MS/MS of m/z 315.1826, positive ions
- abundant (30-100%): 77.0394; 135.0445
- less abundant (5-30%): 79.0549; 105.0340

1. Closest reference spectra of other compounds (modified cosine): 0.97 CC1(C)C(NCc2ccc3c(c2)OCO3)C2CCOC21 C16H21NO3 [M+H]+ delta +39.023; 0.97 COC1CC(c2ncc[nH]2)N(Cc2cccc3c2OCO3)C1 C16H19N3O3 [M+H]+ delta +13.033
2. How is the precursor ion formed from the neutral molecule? [M+H]+
3. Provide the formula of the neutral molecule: C17H22N4O2
4. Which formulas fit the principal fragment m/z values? 135.0445 C8H7O2+; 105.0340 C7H5O+; 79.0549 C6H7+; 77.0394 C6H5+
5. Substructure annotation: tertiary amine, benzene ring, pyrrolidine
6. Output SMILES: Cc1nc(C)n(CC2CCCN2Cc2cccc3c2OCO3)n1
7. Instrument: Bruker timsTOF Pro 2
8. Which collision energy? 60 eV
9. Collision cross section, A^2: 171.6
